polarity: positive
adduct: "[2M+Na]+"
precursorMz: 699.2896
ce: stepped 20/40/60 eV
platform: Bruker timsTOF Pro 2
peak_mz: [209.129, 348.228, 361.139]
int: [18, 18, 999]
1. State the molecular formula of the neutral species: C17H18N6O2
2. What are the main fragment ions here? 361.139 C17H18N6NaO2+
3. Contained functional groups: amide; methoxy; benzene ring; pyrrolidine; pyrazole
4. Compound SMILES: COC1CC(c2ncn[nH]2)N(C(=O)c2ccn(-c3ccccc3)n2)C1
